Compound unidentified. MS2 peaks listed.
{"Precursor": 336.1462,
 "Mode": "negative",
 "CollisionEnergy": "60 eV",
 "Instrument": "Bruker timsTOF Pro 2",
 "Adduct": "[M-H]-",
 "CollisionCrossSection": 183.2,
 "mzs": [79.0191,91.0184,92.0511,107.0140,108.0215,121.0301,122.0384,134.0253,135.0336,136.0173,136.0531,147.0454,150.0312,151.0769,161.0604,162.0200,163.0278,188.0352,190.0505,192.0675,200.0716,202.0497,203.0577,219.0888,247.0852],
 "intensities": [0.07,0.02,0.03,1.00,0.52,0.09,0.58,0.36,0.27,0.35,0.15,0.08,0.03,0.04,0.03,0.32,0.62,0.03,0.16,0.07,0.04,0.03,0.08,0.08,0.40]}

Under [M-H]-, neutral M equals 336.1462 + 1.0073 = 337.1535 Da.
Tolerance 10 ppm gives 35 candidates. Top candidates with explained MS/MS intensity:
C18H19N5O2 -1.2 ppm, 94%
C17H23NO6 +2.8 ppm, 100%
C15H20FN5O3 -4.6 ppm, 100%
C16H24N3O3P -6.1 ppm, 93%
C17H24ClN3O2 -6.6 ppm, 93%
Rather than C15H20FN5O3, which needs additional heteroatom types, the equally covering C17H23NO6 is selected (+2.8 ppm, RDBE 7).
Going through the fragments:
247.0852 C13H13NO4-, loss of C4H9O2
190.0505 C10H8NO3-, loss of C7H14O3
135.0336 C7H5NO2-, loss of C10H17O4
134.0253 C7H4NO2-, loss of C10H18O4
122.0384 C7H6O2-, loss of C10H16NO4
108.0215 C6H4O2-, loss of C11H18NO4
107.0140 C6H3O2-, loss of C11H19NO4
Substructures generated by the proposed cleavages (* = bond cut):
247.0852 *Oc1cc(C(=O)N(*)C2CCOCC2)ccc1OC
190.0505 *N(*)C(=O)c1ccc(OC)c(OCC)c1
122.0384 *Oc1cc(*)ccc1OC
The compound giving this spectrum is 2-[1-(3-ethoxy-4-methoxyphenyl)-N-(oxan-4-yl)formamido]acetic acid, C17H23NO6, SMILES CCOc1cc(C(=O)N(CC(=O)O)C2CCOCC2)ccc1OC.
